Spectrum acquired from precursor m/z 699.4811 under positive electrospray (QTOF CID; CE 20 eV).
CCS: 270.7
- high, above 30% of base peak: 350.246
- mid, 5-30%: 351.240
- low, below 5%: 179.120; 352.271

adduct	[2M+H]+
formula	C19H31N3O3
fragments	350.246 C19H32N3O3+
smiles	CCc1c(C(=O)N2CCC(C(=O)OC)C2C(C)C)cnn1CC(C)C
